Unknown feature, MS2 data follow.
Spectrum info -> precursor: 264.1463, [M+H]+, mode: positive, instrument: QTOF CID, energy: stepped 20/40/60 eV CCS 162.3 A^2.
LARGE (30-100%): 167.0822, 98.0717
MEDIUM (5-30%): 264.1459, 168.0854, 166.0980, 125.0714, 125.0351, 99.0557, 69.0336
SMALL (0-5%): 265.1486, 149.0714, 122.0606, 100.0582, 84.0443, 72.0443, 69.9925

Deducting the [M+H]+ adduct from the precursor gives 264.1463 - 1.0073 = 263.1390 Da.
9 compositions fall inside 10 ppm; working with C12H17N5O2 (+3.0 ppm; RDBE 7).
Here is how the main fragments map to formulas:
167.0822 C8H11N2O2+, loss of C4H7N3
166.0980 C8H12N3O+, loss of C4H6N2O
149.0714 C8H9N2O+, loss of C4H9N3O
125.0714 C6H9N2O+, loss of C6H9N3O
125.0351 C5H5N2O2+, loss of C7H13N3
99.0557 C4H7N2O+, loss of C8H11N3O
98.0717 C4H8N3+, loss of C8H10N2O2
69.0336 C4H5O+, loss of C8H13N5O
Each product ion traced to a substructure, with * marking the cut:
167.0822 *C(C)CC(=O)Nc1cc(C)on1
166.0980 *C(=O)CC(C)n1nc(C)nc1C
125.0351 *C(=O)Nc1cc(C)on1
99.0557 *Nc1cc(C)on1
Final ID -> Cc1nc(C)n(C(C)CC(=O)Nc2cc(C)on2)n1 | C12H17N5O2
FYI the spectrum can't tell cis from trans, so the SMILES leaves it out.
